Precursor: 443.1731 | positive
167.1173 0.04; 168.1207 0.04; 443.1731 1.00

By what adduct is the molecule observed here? [M+H]+. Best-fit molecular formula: C25H23ClN6. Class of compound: Organoheterocyclic compounds > Benzimidazoles > Phenylbenzimidazoles. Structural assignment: c12ccc(N3CCN(C)CC3)cc1[nH]c(-c1ccc3nc(-c4ccc(Cl)cc4)[nH]c3c1)n2. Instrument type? Orbitrap ID-X. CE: NCE 20%.
